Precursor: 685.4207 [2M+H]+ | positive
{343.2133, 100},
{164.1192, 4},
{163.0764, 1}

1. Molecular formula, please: C19H26N4O2
2. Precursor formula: C38H53N8O4+
3. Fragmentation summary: 343.2133 C19H27N4O2+, 164.1192 C9H14N3+
4. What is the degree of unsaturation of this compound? 9
5. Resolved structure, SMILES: CCCOc1ccc(C(=O)NCCc2nnc3n2CCCCC3)cc1
6. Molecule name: 4-propoxy-N-(2-{5H,6H,7H,8H,9H-[1,2,4]triazolo[4,3-a]azepin-3-yl}ethyl)benzamide
7. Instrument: Bruker timsTOF Pro 2
8. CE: 40 eV
9. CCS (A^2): 266.0
